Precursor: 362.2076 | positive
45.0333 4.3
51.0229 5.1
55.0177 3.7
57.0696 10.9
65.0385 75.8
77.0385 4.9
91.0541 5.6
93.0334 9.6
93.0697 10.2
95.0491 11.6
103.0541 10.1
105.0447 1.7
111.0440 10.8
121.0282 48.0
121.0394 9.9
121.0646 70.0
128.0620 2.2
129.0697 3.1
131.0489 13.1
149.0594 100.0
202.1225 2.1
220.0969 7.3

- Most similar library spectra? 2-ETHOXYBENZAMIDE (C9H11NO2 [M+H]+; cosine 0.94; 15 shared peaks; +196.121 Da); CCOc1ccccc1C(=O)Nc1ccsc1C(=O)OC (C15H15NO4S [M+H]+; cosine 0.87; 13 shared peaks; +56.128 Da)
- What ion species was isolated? [M+H]+
- Neutral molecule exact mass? 361.2002
- Identify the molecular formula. C19H27N3O4
- Write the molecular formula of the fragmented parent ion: C19H28N3O4+
- Assign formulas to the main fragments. 149.0594 C9H9O2+; 131.0489 C9H7O+; 121.0646 C8H9O+; 121.0282 C7H5O2+; 95.0491 C6H7O+; 93.0697 C7H9+; 65.0385 C5H5+; 57.0696 C4H9+
- Inferred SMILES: CCOc1ccccc1C(=O)N(C)Cc1nc(C(C)OCC(C)C)no1
- Instrument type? Orbitrap ID-X, MSn scans merged into one pseudo-MS2
- Energy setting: NCE 15/20/40/60 merged
